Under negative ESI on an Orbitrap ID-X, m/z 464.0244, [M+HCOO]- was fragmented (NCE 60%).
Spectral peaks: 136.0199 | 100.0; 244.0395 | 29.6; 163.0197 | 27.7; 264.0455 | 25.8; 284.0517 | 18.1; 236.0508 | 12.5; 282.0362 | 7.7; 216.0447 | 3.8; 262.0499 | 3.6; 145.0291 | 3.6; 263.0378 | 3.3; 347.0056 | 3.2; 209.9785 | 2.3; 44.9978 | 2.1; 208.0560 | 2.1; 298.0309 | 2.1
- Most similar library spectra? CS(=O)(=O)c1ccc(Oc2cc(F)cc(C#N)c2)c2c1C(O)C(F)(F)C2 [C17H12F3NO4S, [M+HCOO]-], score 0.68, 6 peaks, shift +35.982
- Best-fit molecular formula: C17H10F5NO4S
- Annotated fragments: 284.0517 C16H8F2NO2-; 282.0362 C16H6F2NO2-; 163.0197 C9H4FO2-; 136.0199 C7H3FNO-
- Structural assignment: N#Cc1cc(F)cc(Oc2ccc(S(=O)(=O)C(F)F)c3c2CC(F)(F)C3O)c1
- State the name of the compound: (Rac)-PT2399
